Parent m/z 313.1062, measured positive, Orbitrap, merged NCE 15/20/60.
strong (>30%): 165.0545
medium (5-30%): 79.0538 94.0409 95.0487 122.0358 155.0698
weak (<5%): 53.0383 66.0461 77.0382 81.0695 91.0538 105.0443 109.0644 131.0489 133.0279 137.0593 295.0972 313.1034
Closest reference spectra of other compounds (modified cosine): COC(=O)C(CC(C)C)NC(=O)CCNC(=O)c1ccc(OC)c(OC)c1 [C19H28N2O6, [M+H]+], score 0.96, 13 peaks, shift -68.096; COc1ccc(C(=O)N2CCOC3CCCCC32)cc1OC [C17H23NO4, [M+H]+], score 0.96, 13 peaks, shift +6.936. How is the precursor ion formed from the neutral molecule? [M+H]+. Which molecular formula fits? C18H16O5. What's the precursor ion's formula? C18H17O5+. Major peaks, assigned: 165.0545 C9H9O3+, 122.0358 C7H6O2+, 95.0487 C6H7O+, 94.0409 C6H6O+, 79.0538 C6H7+. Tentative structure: COc1ccc(C(=O)CC2OC(=O)c3ccccc32)cc1OC.
